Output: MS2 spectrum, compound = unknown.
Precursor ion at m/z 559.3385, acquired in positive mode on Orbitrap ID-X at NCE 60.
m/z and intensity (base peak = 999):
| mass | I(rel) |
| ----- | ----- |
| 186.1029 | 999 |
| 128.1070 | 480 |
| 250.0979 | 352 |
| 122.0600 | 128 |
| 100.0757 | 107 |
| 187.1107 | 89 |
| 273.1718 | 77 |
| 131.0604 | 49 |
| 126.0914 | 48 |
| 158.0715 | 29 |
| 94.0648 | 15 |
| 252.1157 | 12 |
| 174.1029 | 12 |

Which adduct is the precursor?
[M+H]+
Monoisotopic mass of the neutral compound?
558.3318
Precursor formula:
C32H43N6O3+
Exercise: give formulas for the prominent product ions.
273.1718 C15H21N4O+, 250.0979 C15H12N3O+, 128.1070 C7H14NO+, 126.0914 C7H12NO+, 122.0600 C7H8NO+, 100.0757 C5H10NO+
Chemical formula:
C32H42N6O3
Anyone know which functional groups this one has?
alcohol, tertiary amine, aniline nitrogen, benzene ring, pyridine, morpholine, imidazole
Predicted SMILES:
n1c(NCCCN2CCOCC2)n(Cc2nc(C)ccc2O)c2cc(CNc3cc(C)ccc3CCCO)ccc12
